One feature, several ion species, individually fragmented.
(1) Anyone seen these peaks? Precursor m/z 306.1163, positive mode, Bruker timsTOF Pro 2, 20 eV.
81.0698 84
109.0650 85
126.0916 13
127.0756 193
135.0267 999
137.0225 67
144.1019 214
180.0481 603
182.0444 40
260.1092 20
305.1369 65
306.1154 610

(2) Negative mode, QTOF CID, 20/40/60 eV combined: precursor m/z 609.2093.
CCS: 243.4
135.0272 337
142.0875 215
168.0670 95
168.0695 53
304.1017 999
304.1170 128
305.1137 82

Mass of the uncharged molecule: 305.1090 from 306.1163 as [M+H]+; 305.1083 from 609.2093 as [2M-H]-.
{"formula": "C16H19NO3S", "fragments": "from the [2M-H]- precursor, 304.1017 C16H18NO3S-, 168.0670 C8H10NO3-, 142.0875 C7H12NO2-, 135.0272 C8H7S-", "smiles": "O=C(O)C1CCC(NC(=O)C2CSc3ccccc32)CC1"}
